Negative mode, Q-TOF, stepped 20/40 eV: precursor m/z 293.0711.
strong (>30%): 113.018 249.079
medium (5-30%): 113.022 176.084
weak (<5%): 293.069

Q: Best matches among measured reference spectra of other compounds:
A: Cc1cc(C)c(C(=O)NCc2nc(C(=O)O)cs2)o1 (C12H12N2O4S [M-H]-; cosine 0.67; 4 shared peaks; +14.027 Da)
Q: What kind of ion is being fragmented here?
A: [M-H]-
Q: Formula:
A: C12H14N4O3S
Q: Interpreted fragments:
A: 249.079 C11H13N4OS-, 113.018 C4H5N2S-
Q: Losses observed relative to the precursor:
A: CO2 (carbon dioxide) to 249.079
Q: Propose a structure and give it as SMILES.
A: Cc1nn(C)c(C)c1C(=O)NCc1nc(C(=O)O)cs1
Q: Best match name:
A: 2-{[(1,3,5-trimethyl-1H-pyrazol-4-yl)formamido]methyl}-1,3-thiazole-4-carboxylic acid
